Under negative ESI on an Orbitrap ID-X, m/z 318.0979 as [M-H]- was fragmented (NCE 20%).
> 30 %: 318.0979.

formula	C14H19F2NO3S
